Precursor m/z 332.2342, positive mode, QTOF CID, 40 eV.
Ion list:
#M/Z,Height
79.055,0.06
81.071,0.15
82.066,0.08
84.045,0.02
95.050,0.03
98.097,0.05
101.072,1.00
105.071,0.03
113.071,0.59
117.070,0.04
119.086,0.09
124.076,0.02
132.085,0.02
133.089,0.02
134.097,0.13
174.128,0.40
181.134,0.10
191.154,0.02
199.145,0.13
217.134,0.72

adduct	[M+H]+
neutral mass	331.2260
formula	C19H29N3O2
precursor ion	C19H30N3O2+
fragments	217.134 C13H17N2O+, 113.071 C5H9N2O+, 101.072 C4H9N2O+
smiles	CC(CNC(=O)NC(C)C1(CO)CC1)N1CCc2ccccc2C1
name	3-{1-[1-(hydroxymethyl)cyclopropyl]ethyl}-1-[2-(1,2,3,4-tetrahydroisoquinolin-2-yl)propyl]urea
